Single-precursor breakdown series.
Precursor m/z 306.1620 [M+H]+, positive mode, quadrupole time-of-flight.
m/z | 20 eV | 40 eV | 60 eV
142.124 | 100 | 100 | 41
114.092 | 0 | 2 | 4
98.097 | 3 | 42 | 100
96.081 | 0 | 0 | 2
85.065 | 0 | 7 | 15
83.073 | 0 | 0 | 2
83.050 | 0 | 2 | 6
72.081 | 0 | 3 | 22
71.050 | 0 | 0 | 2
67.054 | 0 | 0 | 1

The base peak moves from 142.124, C8H16NO+, at the lowest energy to 98.097, C6H12N+, at the highest.
fragments	142.124 C8H16NO+; 98.097 C6H12N+; 85.065 C5H9O+; 72.081 C4H10N+
formula	C16H20FN3O2
smiles	CCN(Cc1nc(-c2ccccc2F)no1)CC1CCCO1
